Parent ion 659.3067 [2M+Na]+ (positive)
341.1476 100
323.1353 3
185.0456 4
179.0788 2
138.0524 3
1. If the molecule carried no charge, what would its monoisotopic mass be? 318.1580
2. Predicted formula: C17H22N2O4
3. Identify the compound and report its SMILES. COCC1(C(N)=O)CCCN1C(=O)c1ccccc1OC1CC1
4. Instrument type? Bruker timsTOF Pro 2
5. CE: 60 eV
6. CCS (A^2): 244.5
